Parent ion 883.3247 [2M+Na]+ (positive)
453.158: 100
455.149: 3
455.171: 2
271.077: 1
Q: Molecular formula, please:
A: C21H26N4O4S
Q: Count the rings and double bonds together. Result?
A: 11
Q: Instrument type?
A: Bruker timsTOF Pro 2
Q: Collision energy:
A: 60 eV
Q: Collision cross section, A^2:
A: 274.2
